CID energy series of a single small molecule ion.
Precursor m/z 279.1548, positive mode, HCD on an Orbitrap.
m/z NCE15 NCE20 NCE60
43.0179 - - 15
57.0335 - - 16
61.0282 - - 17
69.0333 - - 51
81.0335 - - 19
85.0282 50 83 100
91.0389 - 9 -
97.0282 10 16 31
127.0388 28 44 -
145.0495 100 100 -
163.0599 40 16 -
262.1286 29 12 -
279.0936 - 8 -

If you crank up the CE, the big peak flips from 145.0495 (C6H9O4+) to 85.0282 (C4H5O2+).
{"adduct": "[M+NH4]+", "fragments": "262.1286 C11H20NO6+; 163.0599 C6H11O5+; 145.0495 C6H9O4+; 127.0388 C6H7O3+; 97.0282 C5H5O2+; 85.0282 C4H5O2+; 81.0335 C5H5O+; 69.0333 C4H5O+", "formula": "C11H19NO6", "smiles": "OC1C(O)C(CO)OC(OC(C)C(C)C#N)C1O"}
